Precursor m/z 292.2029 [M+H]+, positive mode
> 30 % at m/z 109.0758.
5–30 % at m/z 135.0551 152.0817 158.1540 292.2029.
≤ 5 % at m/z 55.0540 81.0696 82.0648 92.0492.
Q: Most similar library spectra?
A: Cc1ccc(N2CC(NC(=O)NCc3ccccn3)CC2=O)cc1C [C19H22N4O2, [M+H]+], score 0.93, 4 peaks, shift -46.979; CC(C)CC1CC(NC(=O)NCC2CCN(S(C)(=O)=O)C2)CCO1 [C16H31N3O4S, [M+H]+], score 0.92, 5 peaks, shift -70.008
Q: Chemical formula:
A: C16H25N3O2
Q: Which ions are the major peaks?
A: 158.1540 C9H20NO+; 135.0551 C7H7N2O+; 109.0758 C6H9N2+
Q: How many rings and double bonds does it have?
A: 6
Q: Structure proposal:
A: Cc1cnccc1NC(=O)NC(C)(CO)C1CCCCC1
Q: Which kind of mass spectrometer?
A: Orbitrap ID-X
Q: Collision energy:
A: NCE 20/30/60 merged
